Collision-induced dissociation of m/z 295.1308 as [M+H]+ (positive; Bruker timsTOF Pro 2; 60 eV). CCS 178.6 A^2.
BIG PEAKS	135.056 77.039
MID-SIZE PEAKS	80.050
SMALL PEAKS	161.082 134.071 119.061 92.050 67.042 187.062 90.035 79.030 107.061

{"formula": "C15H14N6O", "groups": "amide; benzene ring; pyrazole", "smiles": "O=C(Nc1cccc(-c2nnc[nH]2)c1)c1n[nH]c2c1CCC2"}
